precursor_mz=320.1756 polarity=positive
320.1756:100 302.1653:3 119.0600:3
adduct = [M+H]+
candidate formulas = C20H21N3O (-0.4 ppm), C12H23ClFN7 (-1.3 ppm), C15H21F4N3 (+3.6 ppm), C13H18FN9 (+4.4 ppm); 11 CHNOPSFCl formulas within 5 ppm
formula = C20H21N3O
fragments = 302.1653 C20H20N3+
neutral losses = H2O (water) to 302.1653
smiles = O=C(NNC1=NC2(CCCC2)Cc2ccccc21)c1ccccc1
instrument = Orbitrap ID-X
collision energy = 20% (normalized)
